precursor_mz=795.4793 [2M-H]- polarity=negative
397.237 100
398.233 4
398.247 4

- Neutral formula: C21H30N6O2
- Which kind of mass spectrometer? Bruker timsTOF Pro 2
- CE: 20 eV
- CCS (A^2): 291.2
